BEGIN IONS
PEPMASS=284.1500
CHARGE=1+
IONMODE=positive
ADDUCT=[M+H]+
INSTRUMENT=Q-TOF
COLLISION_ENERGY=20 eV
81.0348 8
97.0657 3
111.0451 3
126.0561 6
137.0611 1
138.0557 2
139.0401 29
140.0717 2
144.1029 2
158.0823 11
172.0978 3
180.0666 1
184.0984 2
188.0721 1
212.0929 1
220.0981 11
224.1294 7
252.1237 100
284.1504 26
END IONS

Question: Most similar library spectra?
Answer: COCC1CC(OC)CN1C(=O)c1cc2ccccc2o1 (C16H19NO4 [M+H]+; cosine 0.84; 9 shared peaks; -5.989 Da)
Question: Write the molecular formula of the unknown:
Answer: C14H21NO5
Question: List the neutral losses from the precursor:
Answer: CH4O (methanol) to 252.1237
Question: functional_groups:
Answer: amide; methoxy; pyrrolidine; furan
Question: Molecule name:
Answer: (2S,4R)-4-methoxy-2-(methoxymethyl)-1-[5-(methoxymethyl)furan-2-carbonyl]pyrrolidine
Question: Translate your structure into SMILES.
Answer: COCc1ccc(C(=O)N2CC(OC)CC2COC)o1
